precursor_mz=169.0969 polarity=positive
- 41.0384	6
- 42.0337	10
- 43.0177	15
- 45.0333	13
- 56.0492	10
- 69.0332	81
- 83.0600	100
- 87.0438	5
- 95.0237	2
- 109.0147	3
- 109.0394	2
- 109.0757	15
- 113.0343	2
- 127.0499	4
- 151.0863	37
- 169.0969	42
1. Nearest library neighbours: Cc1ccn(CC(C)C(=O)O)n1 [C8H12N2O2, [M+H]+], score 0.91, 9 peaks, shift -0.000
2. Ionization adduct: [M+H]+
3. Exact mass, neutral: 168.0899
4. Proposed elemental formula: C8H12N2O2
5. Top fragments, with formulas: 151.0863 C8H11N2O+; 109.0757 C6H9N2+; 83.0600 C4H7N2+; 69.0332 C4H5O+; 43.0177 C2H3O+
6. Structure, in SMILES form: Cc1ccn(C(C)CC(=O)O)n1
7. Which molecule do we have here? 3-(3-methyl-1H-pyrazol-1-yl)butanoic acid
8. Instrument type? Orbitrap ID-X
9. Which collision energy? NCE 20/30/45/60 merged
